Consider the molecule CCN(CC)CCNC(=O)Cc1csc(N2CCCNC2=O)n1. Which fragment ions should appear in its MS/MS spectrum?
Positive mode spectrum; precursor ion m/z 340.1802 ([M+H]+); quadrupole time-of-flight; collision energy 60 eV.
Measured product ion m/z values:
n;M/Z;rel. int. %;label
1;84.0452;8;C4H6NO+
2;109.0521;12;
3;113.0281;7;
4;124.0883;42;
5;125.0178;22;C5H5N2S+
6;127.0333;7;C5H7N2S+
7;140.0164;7;C6H6NOS+
8;140.0266;17;C5H6N3S+
9;140.0308;10;
10;152.0259;20;
11;152.0303;12;C6H6N3S+
12;153.0125;24;C6H5N2OS+
13;153.0489;14;C7H9N2S+
14;167.0296;8;C7H7N2OS+
15;168.0225;8;C6H6N3OS+
16;168.0602;100;C7H10N3S+
17;180.0599;26;C8H10N3S+
18;181.0432;7;C8H9N2OS+
19;196.0545;87;C8H10N3OS+
20;224.0484;26;C9H10N3O2S+
CCS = 178.6
